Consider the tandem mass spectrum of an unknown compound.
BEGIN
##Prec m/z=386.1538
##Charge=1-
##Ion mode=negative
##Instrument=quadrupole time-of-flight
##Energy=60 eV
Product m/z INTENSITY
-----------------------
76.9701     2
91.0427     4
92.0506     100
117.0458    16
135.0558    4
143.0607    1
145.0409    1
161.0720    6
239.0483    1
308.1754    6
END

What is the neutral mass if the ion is [M-H]-? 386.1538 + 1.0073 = 387.1611 Da.
formula_candidates=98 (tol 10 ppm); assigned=C20H25N3O3S; error=-1.5 ppm; rdbe=10
Given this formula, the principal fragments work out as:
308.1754 C19H22N3O-, loss of CH2O2S
161.0720 C9H9N2O-, loss of C11H15NO2S
135.0558 C7H7N2O-, loss of C13H17NO2S
117.0458 C7H5N2-, loss of C13H19NO3S
92.0506 C6H6N-, loss of C14H18N2O3S
91.0427 C6H5N-, loss of C14H19N2O3S
Proposed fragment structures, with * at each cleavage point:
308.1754 *Nc1ccccc1C(=O)NC1CCN(Cc2ccccc2)CC1
135.0558 *NC(=O)c1ccccc1N*
92.0506 *Nc1ccccc1*
91.0427 *Nc1ccccc1*
Which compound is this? N-(1-benzylpiperidin-4-yl)-2-methanesulfonamidobenzamide, C20H25N3O3S, SMILES CS(=O)(=O)Nc1ccccc1C(=O)NC1CCN(Cc2ccccc2)CC1.
